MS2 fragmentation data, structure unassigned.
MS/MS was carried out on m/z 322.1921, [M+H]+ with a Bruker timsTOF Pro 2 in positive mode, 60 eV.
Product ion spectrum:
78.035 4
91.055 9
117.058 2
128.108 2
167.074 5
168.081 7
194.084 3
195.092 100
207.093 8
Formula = C20H23N3O
Smiles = C(C1CC(O)C1)N(C)Cc1c(-c2ccccc2)nc2ccccn12
